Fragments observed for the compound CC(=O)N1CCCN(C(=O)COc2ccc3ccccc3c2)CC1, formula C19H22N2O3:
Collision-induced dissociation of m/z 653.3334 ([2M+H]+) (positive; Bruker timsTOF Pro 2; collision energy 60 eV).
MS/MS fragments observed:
86.0599=0.05; 99.0918=0.05; 101.1071=0.05; 112.0759=0.22; 141.1023=0.20; 143.1185=0.09; 155.1184=0.12; 157.0665=0.14; 183.1112=0.14; 183.1159=0.05; 184.1189=0.03; 242.1200=0.04; 267.1488=0.04; 285.1595=1.00
CCS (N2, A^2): 238.2
